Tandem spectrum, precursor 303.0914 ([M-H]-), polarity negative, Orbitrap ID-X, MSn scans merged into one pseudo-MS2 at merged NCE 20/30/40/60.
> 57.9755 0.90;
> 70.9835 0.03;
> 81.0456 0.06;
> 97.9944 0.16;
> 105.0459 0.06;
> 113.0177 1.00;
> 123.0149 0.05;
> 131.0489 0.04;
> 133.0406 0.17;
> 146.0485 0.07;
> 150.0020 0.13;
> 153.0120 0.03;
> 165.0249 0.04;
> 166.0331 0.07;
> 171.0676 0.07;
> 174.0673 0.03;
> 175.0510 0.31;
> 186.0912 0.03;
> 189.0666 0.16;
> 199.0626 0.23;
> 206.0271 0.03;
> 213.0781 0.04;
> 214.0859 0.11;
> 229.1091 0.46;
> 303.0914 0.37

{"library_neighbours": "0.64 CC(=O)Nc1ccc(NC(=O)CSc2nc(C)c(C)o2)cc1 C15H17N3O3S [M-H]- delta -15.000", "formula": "C14H16N4O2S", "precursor_ion": "C14H15N4O2S-", "groups": "amide, thioether, benzene ring, imidazole", "smiles": "CC(=O)Nc1ccc(NC(=O)CSc2nccn2C)cc1"}
